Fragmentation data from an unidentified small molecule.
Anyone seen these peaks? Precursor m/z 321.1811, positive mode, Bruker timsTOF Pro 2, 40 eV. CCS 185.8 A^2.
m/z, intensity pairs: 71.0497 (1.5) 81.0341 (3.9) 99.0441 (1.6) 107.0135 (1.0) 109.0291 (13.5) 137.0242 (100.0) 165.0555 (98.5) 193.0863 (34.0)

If [M+H]+ is correct, the neutral compound is 321.1811 - 1.0073 = 320.1738 Da.
27 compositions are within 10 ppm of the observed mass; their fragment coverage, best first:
C17H24N2O4 +0.7 ppm, 100%
C10H24N8O2S -1.5 ppm, 100%
C18H20N6 -3.5 ppm, 94%
Fragment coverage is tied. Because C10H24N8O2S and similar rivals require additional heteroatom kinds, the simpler C17H24N2O4 is chosen (+0.7 ppm; RDBE 7).
Explained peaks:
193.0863 C11H13O3+, loss of C6H12N2O
165.0555 C9H9O3+, loss of C8H16N2O
109.0291 C6H5O2+, loss of C11H20N2O2
81.0341 C5H5O+, loss of C12H20N2O3
Fragments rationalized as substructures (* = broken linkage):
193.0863 *C(=O)c1ccc(OCC)c(OCC)c1
Compound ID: 3,4-diethoxy-N-(1-methyl-6-oxopiperidin-3-yl)benzamide; molecular formula C17H24N2O4; SMILES CCOc1ccc(C(=O)NC2CCC(=O)N(C)C2)cc1OCC
